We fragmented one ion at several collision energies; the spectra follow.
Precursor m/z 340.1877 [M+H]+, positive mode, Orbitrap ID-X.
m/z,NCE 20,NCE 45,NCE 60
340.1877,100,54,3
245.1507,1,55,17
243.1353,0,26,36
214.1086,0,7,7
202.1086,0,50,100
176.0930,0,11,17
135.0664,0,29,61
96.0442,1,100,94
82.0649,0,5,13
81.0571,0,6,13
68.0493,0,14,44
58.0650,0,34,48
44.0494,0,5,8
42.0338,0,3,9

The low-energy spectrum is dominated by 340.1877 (C17H22N7O+), the high-energy spectrum by 202.1086 (C10H12N5+).
Formula: C17H21N7O
Smiles: Cc1cc(CN2CC3CN(c4ccc5nnc(C)n5n4)CC3C2)on1
